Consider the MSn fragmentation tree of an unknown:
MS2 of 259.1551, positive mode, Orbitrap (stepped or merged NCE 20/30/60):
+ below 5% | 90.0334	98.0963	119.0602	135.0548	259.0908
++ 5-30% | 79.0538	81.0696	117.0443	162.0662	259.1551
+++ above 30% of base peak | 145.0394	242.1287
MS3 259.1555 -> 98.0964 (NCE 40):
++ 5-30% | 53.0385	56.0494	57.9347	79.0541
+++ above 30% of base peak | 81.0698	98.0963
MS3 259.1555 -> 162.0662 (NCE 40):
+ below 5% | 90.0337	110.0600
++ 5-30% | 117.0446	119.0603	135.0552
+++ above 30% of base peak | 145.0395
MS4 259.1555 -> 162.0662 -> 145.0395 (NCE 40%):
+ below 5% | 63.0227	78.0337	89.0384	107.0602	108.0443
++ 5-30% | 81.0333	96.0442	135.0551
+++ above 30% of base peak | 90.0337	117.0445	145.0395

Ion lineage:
C14H19N4O+ -(C8H7N3O)-> C6H12N+
C14H19N4O+ -(C6H11N)-> C8H8N3O+ -(H3N)-> C8H5N2O+
Q: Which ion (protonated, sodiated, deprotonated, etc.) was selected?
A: [M+H]+
Q: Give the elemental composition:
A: C14H18N4O
Q: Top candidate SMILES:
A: NC1CCC(NC(=O)c2cnn3ccccc23)CC1
